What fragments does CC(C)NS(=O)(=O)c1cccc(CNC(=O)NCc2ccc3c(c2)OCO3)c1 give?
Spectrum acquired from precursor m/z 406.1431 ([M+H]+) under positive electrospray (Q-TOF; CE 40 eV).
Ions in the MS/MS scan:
77.039 (3) / 132.045 (3) /
135.045 (100) / 170.028 (6) /
196.007 (6) / 213.033 (8)
CCS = 194.6
